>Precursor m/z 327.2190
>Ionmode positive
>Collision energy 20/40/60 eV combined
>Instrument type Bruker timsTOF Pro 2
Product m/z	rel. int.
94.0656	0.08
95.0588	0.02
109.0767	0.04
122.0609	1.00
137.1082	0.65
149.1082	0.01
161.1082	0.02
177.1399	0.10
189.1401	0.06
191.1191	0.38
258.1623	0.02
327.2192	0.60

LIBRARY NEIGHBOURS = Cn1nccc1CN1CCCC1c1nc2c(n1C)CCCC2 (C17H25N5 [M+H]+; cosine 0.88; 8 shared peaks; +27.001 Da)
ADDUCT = [M+H]+
CANDIDATE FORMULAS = C17H31N2O2P (-1.8 ppm), C19H26N4O (+3.3 ppm), C11H30N6O3S (+5.3 ppm), C14H26F4N4 (+7.2 ppm); 19 CHNOPSFCl formulas within 10 ppm
FORMULA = C19H26N4O
FRAGMENTS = 191.1191 C11H15N2O+, 137.1082 C8H13N2+, 122.0609 C7H8NO+
SMILES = COc1ccc(CN2CCCC2c2nc3c(n2C)CCCC3)cn1
